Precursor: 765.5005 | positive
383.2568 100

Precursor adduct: [2M+H]+. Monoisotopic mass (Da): 382.2481. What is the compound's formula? C21H30N6O. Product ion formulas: 383.2568 C21H31N6O+. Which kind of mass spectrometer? Bruker timsTOF Pro 2. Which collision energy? 20 eV. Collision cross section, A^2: 271.2.
